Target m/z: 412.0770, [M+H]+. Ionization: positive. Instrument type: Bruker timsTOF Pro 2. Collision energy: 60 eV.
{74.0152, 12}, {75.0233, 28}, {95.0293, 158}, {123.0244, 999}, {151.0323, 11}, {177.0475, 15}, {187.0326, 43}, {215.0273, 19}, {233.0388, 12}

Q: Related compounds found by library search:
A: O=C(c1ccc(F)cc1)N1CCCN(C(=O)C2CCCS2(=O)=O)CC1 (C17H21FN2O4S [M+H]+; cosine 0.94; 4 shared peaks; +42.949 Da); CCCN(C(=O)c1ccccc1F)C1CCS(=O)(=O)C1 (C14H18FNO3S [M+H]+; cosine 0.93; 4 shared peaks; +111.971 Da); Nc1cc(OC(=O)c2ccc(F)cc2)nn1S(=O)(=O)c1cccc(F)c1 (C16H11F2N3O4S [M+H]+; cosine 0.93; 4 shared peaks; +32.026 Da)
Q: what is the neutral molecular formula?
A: C20H14FN3O4S
Q: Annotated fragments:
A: 187.0326 C10H7N2S+, 123.0244 C7H4FO+, 95.0293 C6H4F+
Q: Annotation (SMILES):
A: O=C(CNC(=O)c1ccccc1F)OCc1cc(=O)n2c(n1)sc1ccccc12
